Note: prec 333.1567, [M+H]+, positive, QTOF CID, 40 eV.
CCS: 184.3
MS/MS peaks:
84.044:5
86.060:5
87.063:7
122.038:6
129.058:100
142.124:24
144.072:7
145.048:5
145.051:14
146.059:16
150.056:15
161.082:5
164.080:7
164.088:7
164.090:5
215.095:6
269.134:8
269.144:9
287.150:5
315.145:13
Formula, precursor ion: C16H21N4O4+. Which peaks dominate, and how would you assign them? 315.145 C16H19N4O3+; 150.056 C8H8NO2+; 145.051 C7H5N4+. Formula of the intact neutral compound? C16H20N4O4. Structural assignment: CCCC(C(=O)O)n1ccc(NC(=O)c2noc3c2CCCC3)n1.
